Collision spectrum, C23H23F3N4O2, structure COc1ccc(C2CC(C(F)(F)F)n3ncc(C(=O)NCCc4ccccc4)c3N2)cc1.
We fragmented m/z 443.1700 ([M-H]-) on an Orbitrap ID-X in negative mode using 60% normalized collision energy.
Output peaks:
{"ms2": {"118.0293": [60, "C7H4NO-"], "135.0306": [77, "C5H3N4O-"], "184.0509": 39, "185.0585": [25, "C10H8F3-"], "200.0825": [29, "C11H10N3O-"], "212.0820": [16, "C12H10N3O-"], "227.0567": 26, "241.0659": 30, "243.0883": [54, "C12H11N4O2-"], "284.0713": 24, "331.1199": [100, "C19H15N4O2-"], "347.1517": [31, "C20H19N4O2-"]}}
